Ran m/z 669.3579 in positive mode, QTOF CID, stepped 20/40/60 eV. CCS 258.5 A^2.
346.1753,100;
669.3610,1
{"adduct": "[2M+Na]+", "formula": "C16H25N3O4", "precursor_ion": "C32H50N6NaO8+"}
